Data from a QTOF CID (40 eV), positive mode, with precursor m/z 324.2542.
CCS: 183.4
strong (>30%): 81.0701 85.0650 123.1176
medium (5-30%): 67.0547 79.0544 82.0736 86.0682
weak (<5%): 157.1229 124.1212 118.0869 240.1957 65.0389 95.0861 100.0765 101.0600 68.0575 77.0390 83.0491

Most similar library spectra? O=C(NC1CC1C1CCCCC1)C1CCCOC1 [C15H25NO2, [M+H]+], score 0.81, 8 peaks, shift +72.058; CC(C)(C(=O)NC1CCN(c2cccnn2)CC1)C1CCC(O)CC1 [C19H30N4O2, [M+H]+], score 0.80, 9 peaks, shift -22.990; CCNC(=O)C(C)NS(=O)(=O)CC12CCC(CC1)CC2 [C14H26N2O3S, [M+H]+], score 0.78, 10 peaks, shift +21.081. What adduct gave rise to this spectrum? [M+H]+. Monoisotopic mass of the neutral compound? 323.2460. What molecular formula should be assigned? C19H33NO3. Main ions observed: 123.1176 C9H15+, 85.0650 C5H9O+, 81.0701 C6H9+. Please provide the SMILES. CC(C)C(OCC1CCCO1)C(=O)NC(C)C1CC2CCC1C2.
